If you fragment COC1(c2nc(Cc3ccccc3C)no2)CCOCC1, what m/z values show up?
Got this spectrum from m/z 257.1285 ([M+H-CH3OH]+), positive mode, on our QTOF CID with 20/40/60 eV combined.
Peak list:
105.070 100
130.065 61
227.118 57
131.073 43
77.039 25
159.093 24
103.055 20
212.094 18
Collision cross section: 166.2
